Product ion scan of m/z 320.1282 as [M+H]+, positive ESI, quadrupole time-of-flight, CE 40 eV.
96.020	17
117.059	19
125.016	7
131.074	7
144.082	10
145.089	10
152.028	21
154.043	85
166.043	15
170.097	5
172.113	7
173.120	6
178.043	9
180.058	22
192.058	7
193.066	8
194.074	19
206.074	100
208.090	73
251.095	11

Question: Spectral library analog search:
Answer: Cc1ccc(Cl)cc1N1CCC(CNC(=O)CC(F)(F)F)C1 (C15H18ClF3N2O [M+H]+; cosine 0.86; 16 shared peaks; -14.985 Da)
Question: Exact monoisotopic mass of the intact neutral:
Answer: 319.1200
Question: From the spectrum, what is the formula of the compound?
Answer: C15H18ClN5O
Question: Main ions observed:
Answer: 208.090 C12H15ClN+, 206.074 C12H13ClN+, 180.058 C10H11ClN+, 154.043 C8H9ClN+, 152.028 C8H7ClN+
Question: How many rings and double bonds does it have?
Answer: 9
Question: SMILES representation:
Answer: n1n[nH]cc1C(=O)NCC1CCN(c2cc(Cl)ccc2C)C1
